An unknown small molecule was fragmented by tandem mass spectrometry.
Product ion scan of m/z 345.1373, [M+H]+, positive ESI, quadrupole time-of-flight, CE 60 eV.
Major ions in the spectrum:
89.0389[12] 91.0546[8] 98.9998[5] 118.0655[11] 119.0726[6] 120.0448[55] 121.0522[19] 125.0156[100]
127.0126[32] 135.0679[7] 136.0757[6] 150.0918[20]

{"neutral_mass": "344.1292", "precursor_ion": "C19H22ClN2O2+", "fragments": "150.0918 C9H12NO+; 136.0757 C8H10NO+; 125.0156 C7H6Cl+; 120.0448 C7H6NO+; 119.0726 C8H9N+; 118.0655 C8H8N+; 91.0546 C7H7+; 89.0389 C7H5+", "diagnostic_ions": "125.0156 = chlorobenzyl, 91.0546 = benzyl/tropylium", "formula": "C19H21ClN2O2", "rdbe": "10", "groups": "amide, methoxy, aniline nitrogen, benzene ring, piperazine, aryl chloride", "smiles": "COc1ccccc1N1CCN(C(=O)Cc2ccccc2Cl)CC1"}
